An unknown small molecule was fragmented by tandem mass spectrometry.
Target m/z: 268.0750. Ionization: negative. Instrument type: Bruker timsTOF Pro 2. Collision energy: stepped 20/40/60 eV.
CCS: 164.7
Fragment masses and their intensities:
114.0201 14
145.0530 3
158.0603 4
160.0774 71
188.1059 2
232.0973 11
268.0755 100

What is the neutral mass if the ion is [M-H]-? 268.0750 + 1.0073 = 269.0823 Da.
The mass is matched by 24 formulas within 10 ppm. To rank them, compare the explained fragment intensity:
C13H16ClNO3 +1.5 ppm, 100%
C10H17ClFNO4 -2.7 ppm, 94%
C12H16NO4P +2.2 ppm, 89%
In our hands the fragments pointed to C13H16ClNO3: +1.5 ppm, RDBE 6.
Fragment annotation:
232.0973 C13H14NO3-, loss of hydrogen chloride (ClH)
160.0774 C10H10NO-, loss of C3H5ClO2
158.0603 C10H8NO-, loss of C3H7ClO2
145.0530 C9H7NO-, loss of C4H8ClO2
114.0201 C4H4NO3-, loss of C9H11Cl
Everything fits CC(NC(=O)C(C)(C)c1ccccc1Cl)C(=O)O, a C13H16ClNO3 molecule.
